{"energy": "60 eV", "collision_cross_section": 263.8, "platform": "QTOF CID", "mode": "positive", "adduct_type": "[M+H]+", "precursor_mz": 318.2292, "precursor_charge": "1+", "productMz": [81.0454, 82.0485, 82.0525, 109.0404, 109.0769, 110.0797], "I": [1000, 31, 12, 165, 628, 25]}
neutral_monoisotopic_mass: 317.2216. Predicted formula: C17H27N5O. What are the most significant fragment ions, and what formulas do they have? 109.0769 C6H9N2+, 109.0404 C5H5N2O+, 81.0454 C4H5N2+. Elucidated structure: CCC(CC)n1nc(C(=O)N(C)Cc2cnn(CC)c2)cc1C. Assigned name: N-[(1-ethyl-1H-pyrazol-4-yl)methyl]-N,5-dimethyl-1-(pentan-3-yl)-1H-pyrazole-3-carboxamide.
